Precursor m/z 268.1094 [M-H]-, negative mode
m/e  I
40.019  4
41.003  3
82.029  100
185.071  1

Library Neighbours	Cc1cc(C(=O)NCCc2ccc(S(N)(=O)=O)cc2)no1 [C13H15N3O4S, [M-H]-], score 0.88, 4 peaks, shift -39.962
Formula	C15H15N3O2
Fragments	82.029 C4H4NO-; 41.003 C2HO-; 40.019 C2H2N-
Smiles	Cc1ccc2[nH]c(C(=O)NCc3cc(C)on3)cc2c1
Instrument	Orbitrap ID-X
Collision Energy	NCE 30%
